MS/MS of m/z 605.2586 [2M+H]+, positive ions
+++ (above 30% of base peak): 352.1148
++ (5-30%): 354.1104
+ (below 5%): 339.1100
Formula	C14H17F3N2O2
Rdbe	6
Instrument	Bruker timsTOF Pro 2
Collision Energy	40 eV
Ccs	231.6
